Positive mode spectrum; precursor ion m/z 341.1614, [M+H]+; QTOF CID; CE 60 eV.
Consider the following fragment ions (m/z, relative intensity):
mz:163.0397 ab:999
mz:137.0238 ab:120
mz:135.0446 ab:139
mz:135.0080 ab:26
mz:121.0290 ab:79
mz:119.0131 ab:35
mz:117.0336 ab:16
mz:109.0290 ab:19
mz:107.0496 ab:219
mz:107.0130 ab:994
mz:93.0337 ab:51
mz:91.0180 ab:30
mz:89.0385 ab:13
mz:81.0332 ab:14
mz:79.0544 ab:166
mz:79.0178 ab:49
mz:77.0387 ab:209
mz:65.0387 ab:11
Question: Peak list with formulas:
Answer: 163.0397 C9H7O3+; 107.0496 C7H7O+; 107.0130 C6H3O2+
Question: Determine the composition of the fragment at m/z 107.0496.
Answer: C7H7O+
Question: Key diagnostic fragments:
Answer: 77.0387 = phenyl
Question: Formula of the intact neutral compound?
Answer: C18H20N4O3
Question: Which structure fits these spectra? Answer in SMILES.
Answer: O=C(c1cccc2c1OCCO2)N1CCC(Nc2cccnn2)CC1
Question: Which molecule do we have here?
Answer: N-[1-(2,3-dihydro-1,4-benzodioxine-5-carbonyl)piperidin-4-yl]pyridazin-3-amine
